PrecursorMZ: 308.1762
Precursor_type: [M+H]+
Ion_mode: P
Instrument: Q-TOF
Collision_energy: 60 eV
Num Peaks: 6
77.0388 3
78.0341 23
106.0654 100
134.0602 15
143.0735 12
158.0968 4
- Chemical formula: C19H21N3O
- Best-matching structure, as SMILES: Cc1cccc2c(CCNC(=O)CCc3ccccn3)c[nH]c12
